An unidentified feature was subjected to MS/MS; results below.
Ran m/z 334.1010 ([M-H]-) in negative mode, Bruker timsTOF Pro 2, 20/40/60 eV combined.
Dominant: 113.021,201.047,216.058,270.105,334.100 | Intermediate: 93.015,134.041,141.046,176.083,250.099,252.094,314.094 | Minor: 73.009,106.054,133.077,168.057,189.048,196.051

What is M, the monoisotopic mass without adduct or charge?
335.1081
Peak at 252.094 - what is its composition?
C15H11FN3-
Formula:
C16H15F2N3O3
Sum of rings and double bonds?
10
Can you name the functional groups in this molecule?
carboxylic acid; amide; benzene ring; piperidine; pyrazole; aryl fluoride
Best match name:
5-[1-(2,3-difluorobenzoyl)piperidin-2-yl]-1H-pyrazole-4-carboxylic acid
Annotated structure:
O=C(O)c1cn[nH]c1C1CCCCN1C(=O)c1cccc(F)c1F
